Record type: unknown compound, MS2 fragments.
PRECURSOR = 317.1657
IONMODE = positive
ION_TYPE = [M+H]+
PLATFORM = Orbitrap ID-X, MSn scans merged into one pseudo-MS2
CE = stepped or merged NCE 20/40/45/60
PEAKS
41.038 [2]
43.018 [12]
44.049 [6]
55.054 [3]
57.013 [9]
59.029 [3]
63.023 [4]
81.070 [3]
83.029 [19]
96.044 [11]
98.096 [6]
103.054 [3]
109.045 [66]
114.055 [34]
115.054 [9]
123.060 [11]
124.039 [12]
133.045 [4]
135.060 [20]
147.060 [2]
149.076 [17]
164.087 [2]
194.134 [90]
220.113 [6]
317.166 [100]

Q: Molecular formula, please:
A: C18H21FN2O2
Q: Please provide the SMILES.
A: Cc1cc(CC(=O)N2CCCC(c3ccc(F)cc3)CC2)no1
